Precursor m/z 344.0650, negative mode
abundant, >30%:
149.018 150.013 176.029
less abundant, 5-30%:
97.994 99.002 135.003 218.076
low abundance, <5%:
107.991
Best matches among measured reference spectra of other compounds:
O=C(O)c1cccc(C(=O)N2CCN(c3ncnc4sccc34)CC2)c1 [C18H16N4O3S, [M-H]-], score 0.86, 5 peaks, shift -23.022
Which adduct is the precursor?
[M-H]-
State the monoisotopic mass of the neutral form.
345.0718
State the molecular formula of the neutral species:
C15H15N5OS2
Determine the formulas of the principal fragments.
176.029 C8H6N3S-; 150.013 C6H4N3S-; 149.018 C7H5N2S-
Functional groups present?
amide; piperidine; thiophene; thiazole; pyrimidine
Structure, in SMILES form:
C1(C(=O)Nc2nccs2)CCCN(c2ncnc3sccc23)C1
Proper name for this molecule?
N-(1,3-thiazol-2-yl)-1-{thieno[2,3-d]pyrimidin-4-yl}piperidine-3-carboxamide
Instrument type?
Bruker timsTOF Pro 2
Energy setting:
60 eV
CCS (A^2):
178.1
